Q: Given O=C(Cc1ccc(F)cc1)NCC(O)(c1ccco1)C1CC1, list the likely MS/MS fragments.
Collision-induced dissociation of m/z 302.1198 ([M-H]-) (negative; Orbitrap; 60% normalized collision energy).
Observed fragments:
strong (>30%): 41.998 109.045 134.024 211.063
medium (5-30%): 67.018 81.034 124.040 135.025
